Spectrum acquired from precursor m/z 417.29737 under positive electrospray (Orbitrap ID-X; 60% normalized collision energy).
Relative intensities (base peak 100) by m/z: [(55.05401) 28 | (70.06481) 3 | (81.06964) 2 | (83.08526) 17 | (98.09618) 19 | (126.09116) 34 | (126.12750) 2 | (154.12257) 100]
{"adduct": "[M+H]+", "formula": "C22H36N6O2", "name": "1-{4-[3-(azepan-1-yl)-3-oxopropyl]-5-cyclopentyl-4H-1,2,4-triazol-3-yl}piperidine-4-carboxamide", "smiles": "NC(=O)C1CCN(c2nnc(C3CCCC3)n2CCC(=O)N2CCCCCC2)CC1"}
